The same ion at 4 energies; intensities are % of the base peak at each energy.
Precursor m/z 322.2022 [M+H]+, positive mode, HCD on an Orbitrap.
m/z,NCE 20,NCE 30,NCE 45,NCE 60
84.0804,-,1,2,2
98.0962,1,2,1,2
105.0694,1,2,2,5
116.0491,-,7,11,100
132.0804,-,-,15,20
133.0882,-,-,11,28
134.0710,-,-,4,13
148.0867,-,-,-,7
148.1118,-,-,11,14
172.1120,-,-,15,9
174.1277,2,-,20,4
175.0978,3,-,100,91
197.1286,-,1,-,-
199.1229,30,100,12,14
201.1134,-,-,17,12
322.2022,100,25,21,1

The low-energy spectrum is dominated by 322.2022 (C19H24N5+), the high-energy spectrum by 116.0491 (C8H6N+).
FORMULA	C19H23N5
SMILES	C1CN(c2cccc(C)c2C)CCN1c1nc2cccnc2n1C
